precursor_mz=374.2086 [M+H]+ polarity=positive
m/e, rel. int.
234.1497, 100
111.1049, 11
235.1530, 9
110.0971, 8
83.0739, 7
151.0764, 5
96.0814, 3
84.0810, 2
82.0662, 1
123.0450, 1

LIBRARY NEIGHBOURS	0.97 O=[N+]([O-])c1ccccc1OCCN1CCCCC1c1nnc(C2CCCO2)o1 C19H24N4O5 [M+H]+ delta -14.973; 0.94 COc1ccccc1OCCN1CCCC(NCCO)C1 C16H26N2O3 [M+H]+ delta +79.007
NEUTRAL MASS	373.2002
FORMULA	C20H27N3O4
FRAGMENTS	234.1497 C14H20NO2+; 151.0764 C9H11O2+; 111.1049 C7H13N+; 110.0971 C7H12N+; 83.0739 C5H9N+
GROUPS	methoxy, tertiary amine, benzene ring, piperidine
SMILES	COc1ccccc1OCCN1CCCCC1c1nnc(C2CCCO2)o1
INSTRUMENT	Bruker timsTOF Pro 2
COLLISION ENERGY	40 eV
CCS	187.3
